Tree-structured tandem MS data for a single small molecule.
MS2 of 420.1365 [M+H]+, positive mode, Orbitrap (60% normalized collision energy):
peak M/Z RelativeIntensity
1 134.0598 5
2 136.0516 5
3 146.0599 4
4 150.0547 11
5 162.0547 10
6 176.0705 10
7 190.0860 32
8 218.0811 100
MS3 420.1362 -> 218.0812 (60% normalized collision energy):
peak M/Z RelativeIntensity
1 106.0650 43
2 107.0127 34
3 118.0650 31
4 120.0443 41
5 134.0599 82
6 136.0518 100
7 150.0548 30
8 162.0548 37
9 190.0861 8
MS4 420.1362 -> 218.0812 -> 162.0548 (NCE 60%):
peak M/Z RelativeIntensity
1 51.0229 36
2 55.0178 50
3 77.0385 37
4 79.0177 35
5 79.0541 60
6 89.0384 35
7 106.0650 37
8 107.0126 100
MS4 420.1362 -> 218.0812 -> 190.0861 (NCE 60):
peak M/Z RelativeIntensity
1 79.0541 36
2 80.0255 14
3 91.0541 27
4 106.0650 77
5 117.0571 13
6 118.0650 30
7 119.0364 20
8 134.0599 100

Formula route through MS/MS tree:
C20H20F2N3O5+ -(C8H8F2N2O2)-> C12H12NO3+ -(C3H4O)-> C9H8NO2+
C20H20F2N3O5+ -(C8H8F2N2O2)-> C12H12NO3+ -(CO)-> C11H12NO2+
What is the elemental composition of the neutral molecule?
C20H19F2N3O5
Please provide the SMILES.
O=C(Nc1ccc(OC(F)F)cc1)NC1CC(=O)N(c2ccc3c(c2)OCCO3)C1
